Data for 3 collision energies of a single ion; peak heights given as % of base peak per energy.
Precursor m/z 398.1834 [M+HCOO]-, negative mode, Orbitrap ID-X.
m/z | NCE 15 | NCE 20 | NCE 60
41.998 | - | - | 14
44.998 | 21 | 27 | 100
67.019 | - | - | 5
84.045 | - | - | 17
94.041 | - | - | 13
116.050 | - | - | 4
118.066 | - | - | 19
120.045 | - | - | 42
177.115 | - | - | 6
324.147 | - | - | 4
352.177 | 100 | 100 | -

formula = C19H23N5O2
smiles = O=C(NC1CCCN(c2cccnn2)C1)C1CCOC1c1cccnc1
